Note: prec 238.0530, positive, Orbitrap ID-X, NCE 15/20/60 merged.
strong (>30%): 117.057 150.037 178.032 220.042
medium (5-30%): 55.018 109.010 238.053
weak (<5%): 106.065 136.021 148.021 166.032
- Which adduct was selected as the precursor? [M+H]+
- Top-ranked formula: C11H11NO3S
- Report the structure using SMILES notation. O=C(O)CCN1C(=O)CSc2ccccc21
